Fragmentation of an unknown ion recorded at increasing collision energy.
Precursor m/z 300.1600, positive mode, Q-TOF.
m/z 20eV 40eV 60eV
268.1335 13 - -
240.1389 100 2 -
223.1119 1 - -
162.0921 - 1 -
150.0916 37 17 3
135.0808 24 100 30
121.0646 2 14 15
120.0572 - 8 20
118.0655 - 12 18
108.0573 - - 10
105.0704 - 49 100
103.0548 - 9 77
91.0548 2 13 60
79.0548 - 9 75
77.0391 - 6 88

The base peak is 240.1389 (C16H18NO+) when the collision energy is low and 105.0704 (C8H9+) when it is high.
Adduct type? [M+H]+. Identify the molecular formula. C18H21NO3. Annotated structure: COc1ccccc1CCNC(=O)C(OC)c1ccccc1.
